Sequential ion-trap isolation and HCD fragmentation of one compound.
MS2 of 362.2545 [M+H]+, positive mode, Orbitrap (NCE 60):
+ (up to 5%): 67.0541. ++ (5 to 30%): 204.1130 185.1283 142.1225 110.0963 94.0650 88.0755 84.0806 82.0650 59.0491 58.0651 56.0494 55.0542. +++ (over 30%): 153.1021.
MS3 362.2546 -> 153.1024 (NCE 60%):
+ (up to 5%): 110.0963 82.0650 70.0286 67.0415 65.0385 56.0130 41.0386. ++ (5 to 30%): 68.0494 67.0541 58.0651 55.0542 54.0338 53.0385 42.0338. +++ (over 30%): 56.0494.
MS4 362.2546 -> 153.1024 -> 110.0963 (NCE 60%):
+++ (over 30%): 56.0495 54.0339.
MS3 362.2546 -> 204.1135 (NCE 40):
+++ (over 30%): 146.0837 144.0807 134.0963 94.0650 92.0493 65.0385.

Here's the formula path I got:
C19H32N5O2+ -(C11H19N3O)-> C8H13N2O+ -(CHNO)-> C7H12N+
C19H32N5O2+ -(C8H18N2O)-> C11H14N3O+
Assigned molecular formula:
C19H31N5O2
SMILES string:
COCCN1CCC(NC(=O)N2CCc3cnc(C(C)C)nc3C2)CC1
